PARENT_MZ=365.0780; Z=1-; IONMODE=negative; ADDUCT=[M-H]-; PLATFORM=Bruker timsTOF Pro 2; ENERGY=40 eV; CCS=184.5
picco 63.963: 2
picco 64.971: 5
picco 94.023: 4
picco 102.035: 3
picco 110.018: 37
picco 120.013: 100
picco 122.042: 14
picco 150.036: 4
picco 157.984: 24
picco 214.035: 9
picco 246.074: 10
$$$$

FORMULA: C17H16F2N2O3S
RDBE: 10
GROUPS: amide; sulfonamide; benzene ring; aryl fluoride
SMILES: O=C(NCc1ccc(F)cc1)c1ccc(F)c(S(=O)(=O)N2CCC2)c1
